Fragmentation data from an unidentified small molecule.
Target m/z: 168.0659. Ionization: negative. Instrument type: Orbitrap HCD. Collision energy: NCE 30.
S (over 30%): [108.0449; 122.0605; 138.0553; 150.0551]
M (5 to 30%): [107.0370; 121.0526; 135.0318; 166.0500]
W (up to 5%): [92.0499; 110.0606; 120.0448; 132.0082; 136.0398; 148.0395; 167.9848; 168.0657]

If [M-H]- is correct, the neutral compound is 168.0659 + 1.0073 = 169.0732 Da.
Candidates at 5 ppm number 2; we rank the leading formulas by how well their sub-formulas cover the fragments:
C8H11NO3 -4.2 ppm, 99%
C6H13F2NS -3.0 ppm, 7%
The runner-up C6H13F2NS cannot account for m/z 122.0605, which C8H11NO3 explains as C7H8NO-.
Most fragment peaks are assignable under C8H11NO3, so it is kept (-4.2 ppm, RDBE 4).
Consistent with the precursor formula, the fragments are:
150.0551 C8H8NO2-, loss of water (H2O)
138.0553 C7H8NO2-, loss of formaldehyde (CH2O)
135.0318 C7H5NO2-, loss of CH5O
122.0605 C7H8NO-, loss of CH2O2
121.0526 C7H7NO-, loss of CH3O2
110.0606 C6H8NO-, loss of C2H2O2
108.0449 C6H6NO-, loss of C2H4O2
107.0370 C6H5NO-, loss of C2H5O2
92.0499 C6H6N-, loss of C2H4O3
The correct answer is pyridoxine, C8H11NO3, SMILES Cc1ncc(CO)c(CO)c1O.
Biosynthetic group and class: Alkaloids / Nicotinic acid alkaloids / Pyridine alkaloids
Occurs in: Homo sapiens, Escherichia coli
